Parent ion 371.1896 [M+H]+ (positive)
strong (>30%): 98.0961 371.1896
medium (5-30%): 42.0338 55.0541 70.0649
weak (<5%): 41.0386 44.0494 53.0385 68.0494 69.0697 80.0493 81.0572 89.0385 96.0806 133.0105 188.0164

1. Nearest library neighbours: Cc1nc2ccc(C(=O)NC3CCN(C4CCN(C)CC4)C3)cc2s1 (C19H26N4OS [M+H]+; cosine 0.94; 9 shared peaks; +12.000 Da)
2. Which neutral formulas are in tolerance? C12H30N6O3S2 (+0.7 ppm), C20H26N4OS (-1.1 ppm), C15H29F2N2O4P (-2.6 ppm), C22H27ClN2O (+3.1 ppm), C11H25F2N8O2P (+4.6 ppm); 31 CHNOPSFCl formulas within 5 ppm
3. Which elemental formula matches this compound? C20H26N4OS
4. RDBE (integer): 10
5. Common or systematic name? 1-(1-METHYLPIPERIDIN-4-YL)-4-[6-(THIOPHEN-2-YL)PYRIDINE-3-CARBONYL]PIPERAZINE
6. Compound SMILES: C1CN(C(=O)c2ccc(-c3cccs3)nc2)CCN1C1CCN(C)CC1
7. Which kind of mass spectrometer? Orbitrap ID-X, MSn scans merged into one pseudo-MS2
8. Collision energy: stepped or merged NCE 20/30/40/60
